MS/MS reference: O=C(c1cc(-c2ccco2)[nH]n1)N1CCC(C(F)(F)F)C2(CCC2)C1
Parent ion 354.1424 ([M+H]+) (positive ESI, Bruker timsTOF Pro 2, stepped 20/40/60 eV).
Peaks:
m/z (Th), abundance, Annotation
77.039, 49, C6H5+
105.036, 117, 
106.030, 108, 
133.040, 33, 
154.103, 54, 
161.036, 974, C8H5N2O2+
194.116, 53, C9H15F3N+
354.145, 1000, C17H19F3N3O2+
Ion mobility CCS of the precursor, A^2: 176.5
